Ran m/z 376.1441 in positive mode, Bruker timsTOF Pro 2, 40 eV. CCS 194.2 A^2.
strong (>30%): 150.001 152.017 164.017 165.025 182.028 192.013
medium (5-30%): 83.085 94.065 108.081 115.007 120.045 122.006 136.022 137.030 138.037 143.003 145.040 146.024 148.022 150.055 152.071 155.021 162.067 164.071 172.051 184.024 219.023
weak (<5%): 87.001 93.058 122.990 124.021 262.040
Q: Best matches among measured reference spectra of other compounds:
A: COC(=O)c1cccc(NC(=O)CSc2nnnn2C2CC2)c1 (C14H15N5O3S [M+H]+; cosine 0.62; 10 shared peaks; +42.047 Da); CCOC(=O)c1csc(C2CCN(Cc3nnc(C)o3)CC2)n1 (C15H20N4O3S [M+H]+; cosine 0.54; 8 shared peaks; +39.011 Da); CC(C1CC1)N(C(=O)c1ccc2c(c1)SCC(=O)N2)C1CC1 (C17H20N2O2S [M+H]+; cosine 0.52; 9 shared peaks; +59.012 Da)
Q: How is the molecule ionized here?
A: [M+H]+
Q: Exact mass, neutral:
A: 375.1365
Q: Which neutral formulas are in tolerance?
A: C17H27ClNO4P (+0.5 ppm), C17H21N5O3S (+0.8 ppm), C12H22ClN9OS (+3.1 ppm), C13H20F2N7O2P (-4.2 ppm), C14H25N5O3S2 (-8.2 ppm); 97 CHNOPSFCl formulas within 10 ppm
Q: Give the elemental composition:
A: C17H21N5O3S
Q: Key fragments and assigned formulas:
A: 192.013 C9H6NO2S+, 182.028 C8H8NO2S+, 164.017 C8H6NOS+
Q: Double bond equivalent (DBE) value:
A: 10
Q: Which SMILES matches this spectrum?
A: COC(=O)c1cccc(NC(=O)CSc2nnnn2C2CCCCC2)c1
